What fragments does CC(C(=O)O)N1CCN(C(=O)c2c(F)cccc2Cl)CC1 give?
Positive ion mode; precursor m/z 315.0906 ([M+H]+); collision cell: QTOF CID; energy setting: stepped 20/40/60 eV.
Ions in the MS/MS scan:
{"data": [[108.984,6,"C6H2Cl+"],[128.991,24,"C6H3ClF+"],[156.986,100,"C7H3ClFO+"],[200.028,3,"C9H8ClFNO+"],[226.044,14,"C11H10ClFNO+"],[269.086,29,"C13H15ClFN2O+"],[272.050,9,"C12H12ClFNO3+"],[315.092,50,"C14H17ClFN2O3+"]]}
